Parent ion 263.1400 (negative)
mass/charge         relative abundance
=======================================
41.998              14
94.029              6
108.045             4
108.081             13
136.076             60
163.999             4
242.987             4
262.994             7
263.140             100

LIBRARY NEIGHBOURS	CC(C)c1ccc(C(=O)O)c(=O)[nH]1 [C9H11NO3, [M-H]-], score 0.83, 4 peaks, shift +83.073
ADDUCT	[M-H]-
FORMULA	C14H20N2O3
PRECURSOR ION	C14H19N2O3-
FRAGMENTS	136.076 C8H10NO-, 108.081 C7H10N-, 108.045 C6H6NO-, 94.029 C5H4NO-, 41.998 CNO-
SMILES	CC(C)c1cc(C(=O)NC2(C)CCOC2)cc(=O)[nH]1
INSTRUMENT	Orbitrap ID-X
COLLISION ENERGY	NCE 20/45/60 merged
